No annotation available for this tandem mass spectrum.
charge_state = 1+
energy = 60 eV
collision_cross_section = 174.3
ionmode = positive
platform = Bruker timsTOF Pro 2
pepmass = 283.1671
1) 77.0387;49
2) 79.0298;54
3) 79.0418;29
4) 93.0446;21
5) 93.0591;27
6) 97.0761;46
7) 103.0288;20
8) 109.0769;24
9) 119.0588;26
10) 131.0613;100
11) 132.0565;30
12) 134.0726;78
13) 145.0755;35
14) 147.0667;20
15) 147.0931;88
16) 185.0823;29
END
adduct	[M+H]+
formula	C15H18N6
name	1-[6-(3,5-dimethyl-1H-pyrazol-1-yl)pyridazin-3-yl]piperidine-4-carbonitrile
smiles	Cc1cc(C)n(-c2ccc(N3CCC(C#N)CC3)nn2)n1
